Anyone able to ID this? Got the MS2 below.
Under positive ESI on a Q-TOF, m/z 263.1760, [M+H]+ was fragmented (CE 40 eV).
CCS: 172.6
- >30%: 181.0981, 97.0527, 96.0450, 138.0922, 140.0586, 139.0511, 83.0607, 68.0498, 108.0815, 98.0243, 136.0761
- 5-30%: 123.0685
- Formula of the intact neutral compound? C15H22N2O2
- Propose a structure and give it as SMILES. Cc1nc(CC2CC2)oc1C(=O)NC(C)C1CCC1
